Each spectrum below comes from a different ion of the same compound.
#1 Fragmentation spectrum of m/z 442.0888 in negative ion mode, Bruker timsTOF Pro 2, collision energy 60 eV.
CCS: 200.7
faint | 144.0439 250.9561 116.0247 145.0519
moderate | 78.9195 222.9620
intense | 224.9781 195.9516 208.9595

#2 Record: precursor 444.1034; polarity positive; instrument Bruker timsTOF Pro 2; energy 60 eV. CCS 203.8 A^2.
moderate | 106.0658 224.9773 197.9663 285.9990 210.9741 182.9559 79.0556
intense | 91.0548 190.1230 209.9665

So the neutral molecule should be 443.0961 from 442.0888 as [M-H]-, 443.0961 from 444.1034 as [M+H]+.
FORMULA: C20H22BrN5O2
FRAGMENTS: from the [M-H]- precursor, 224.9781 C7H6BrN4-; 222.9620 C7H4BrN4-; 195.9516 C6H3BrN3-; 144.0439 C9H6NO-; 78.9195 Br-
SMILES: C(C(=O)NCc1nc2ncc(Br)cc2[nH]1)(c1ccccc1)N1CCC(O)CC1
